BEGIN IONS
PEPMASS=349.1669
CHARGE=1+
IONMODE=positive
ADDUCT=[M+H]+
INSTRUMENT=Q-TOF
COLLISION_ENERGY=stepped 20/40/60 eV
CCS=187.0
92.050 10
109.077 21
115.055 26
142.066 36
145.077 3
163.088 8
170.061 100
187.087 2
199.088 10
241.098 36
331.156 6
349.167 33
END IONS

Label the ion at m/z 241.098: C14H13N2O2+
Molecular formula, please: C20H20N4O2
Present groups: amide; benzene ring; pyridine
Resolved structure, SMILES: Cc1ccc2cc(C(=O)NCCC(=O)NCc3ccccn3)ccc2n1
